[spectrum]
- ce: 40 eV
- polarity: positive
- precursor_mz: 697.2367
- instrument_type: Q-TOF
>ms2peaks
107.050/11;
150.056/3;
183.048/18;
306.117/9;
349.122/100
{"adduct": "[2M+H]+", "formula": "C17H20N2O4S", "fragments": "183.048 C9H11O2S+, 107.050 C7H7O+", "smiles": "CCS(=O)(=O)c1ccc(CNC(=O)c2coc(CC3CC3)n2)cc1", "name": "2-(cyclopropylmethyl)-N-{[4-(ethanesulfonyl)phenyl]methyl}-1,3-oxazole-4-carboxamide"}
